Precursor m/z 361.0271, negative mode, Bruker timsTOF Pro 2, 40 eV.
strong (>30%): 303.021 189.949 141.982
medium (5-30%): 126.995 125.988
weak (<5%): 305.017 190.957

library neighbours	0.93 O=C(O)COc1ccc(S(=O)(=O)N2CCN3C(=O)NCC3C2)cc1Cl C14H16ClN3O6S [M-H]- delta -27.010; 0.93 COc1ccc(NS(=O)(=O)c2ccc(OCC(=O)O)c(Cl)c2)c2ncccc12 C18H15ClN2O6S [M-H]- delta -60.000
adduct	[M-H]-
formula	C13H15ClN2O6S
groups	carboxylic acid, lactam, sulfonamide, benzene ring, piperazine, aryl chloride
name	2-{2-chloro-4-[(3-methyl-5-oxopiperazin-1-yl)sulfonyl]phenoxy}acetic acid
smiles	CC1CN(S(=O)(=O)c2ccc(OCC(=O)O)c(Cl)c2)CC(=O)N1
